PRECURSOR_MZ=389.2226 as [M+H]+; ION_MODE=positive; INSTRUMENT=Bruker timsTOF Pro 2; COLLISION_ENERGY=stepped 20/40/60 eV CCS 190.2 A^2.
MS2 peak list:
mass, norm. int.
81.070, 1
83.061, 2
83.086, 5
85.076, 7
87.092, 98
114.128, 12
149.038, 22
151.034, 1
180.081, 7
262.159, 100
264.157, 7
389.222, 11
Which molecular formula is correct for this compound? C17H32N4O4S. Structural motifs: sulfonamide; urea; piperazine. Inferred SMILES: C1CCCCC1N(C)S(=O)(=O)N1CCN(C(=O)NC2CCOCC2)CC1. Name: 4-[cyclohexyl(methyl)sulfamoyl]-N-(oxan-4-yl)piperazine-1-carboxamide.
